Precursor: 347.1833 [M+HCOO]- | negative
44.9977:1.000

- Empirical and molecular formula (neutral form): C15H22N6O
- Proper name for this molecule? (1-{1-[2-(propan-2-yl)pyrimidin-4-yl]piperidin-3-yl}-1H-1,2,3-triazol-4-yl)methanol
- Molecular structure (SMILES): CC(C)c1nccc(N2CCCC(n3cc(CO)nn3)C2)n1
- Which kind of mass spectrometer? Orbitrap ID-X
- Which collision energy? stepped or merged NCE 15/20/60
